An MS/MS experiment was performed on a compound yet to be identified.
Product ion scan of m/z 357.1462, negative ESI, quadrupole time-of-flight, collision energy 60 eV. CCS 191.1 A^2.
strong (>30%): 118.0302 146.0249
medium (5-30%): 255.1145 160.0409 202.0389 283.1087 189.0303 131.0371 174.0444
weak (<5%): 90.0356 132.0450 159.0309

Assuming [M-H]-, subtracting the adduct gives 357.1462 + 1.0073 = 358.1535 Da for the neutral.
Within 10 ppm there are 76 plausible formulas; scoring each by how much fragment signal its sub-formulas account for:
C19H22N2O5 +1.7 ppm, 100%
C12H20ClFN10 -2.8 ppm, 100%
C13H23N6O4P +4.6 ppm, 100%
Coverage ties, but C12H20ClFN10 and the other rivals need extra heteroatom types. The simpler C19H22N2O5 is right (+1.7 ppm; RDBE 10).
The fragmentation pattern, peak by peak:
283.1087 C16H15N2O3-, loss of C3H6O2
255.1145 C15H15N2O2-, loss of C4H6O3
202.0389 C10H6N2O3-, loss of C9H15O2
174.0444 C9H6N2O2-, loss of C10H15O3
160.0409 C9H6NO2-, loss of C10H15NO3
132.0450 C8H6NO-, loss of C11H15NO4
Assigned: rac-(3aR,6aS)-1-(5,6-dimethoxy-1H-indole-2-carbonyl)-octahydrocyclopenta[b]pyrrole-3a-carboxylic acid / C19H22N2O5 / COc1cc2cc(C(=O)N3CCC4(C(=O)O)CCCC34)[nH]c2cc1OC
